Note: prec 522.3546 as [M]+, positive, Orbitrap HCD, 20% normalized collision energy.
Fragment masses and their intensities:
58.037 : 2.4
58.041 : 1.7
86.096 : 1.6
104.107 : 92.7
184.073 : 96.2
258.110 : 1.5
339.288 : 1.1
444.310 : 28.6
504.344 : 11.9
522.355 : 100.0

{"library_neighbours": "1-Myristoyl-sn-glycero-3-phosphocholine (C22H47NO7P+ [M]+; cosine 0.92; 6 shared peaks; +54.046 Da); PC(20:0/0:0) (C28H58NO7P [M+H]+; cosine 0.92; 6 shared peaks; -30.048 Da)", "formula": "C26H53NO7P+", "neutral_losses": "H2O (water) to 504.344", "diagnostic_ions": "184.073 = phosphocholine head group; 104.107 = choline", "smiles": "CCCCCCCCC=CCCCCCCCC(=O)OCC(O)COP(=O)(O)OCC[N+](C)(C)C", "name": "1-Oleoylglycerophosphocholine"}
